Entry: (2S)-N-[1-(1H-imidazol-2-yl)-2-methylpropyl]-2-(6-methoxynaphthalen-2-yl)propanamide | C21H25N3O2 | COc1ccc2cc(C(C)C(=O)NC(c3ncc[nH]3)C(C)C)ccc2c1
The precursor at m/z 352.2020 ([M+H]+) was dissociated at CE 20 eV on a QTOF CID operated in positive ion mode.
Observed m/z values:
Mass	INTENSITY	Annotation
352.2030	100	C21H26N3O2+
123.0927	80	C7H11N2+
140.1192	19	C7H14N3+
185.0969	12	C13H13O+
230.1183	7	C14H16NO2+
CCS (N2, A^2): 189.8
